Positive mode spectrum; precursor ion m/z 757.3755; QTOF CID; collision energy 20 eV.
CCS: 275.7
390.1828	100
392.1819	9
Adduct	[2M+Na]+
Formula	C18H29N3O3S
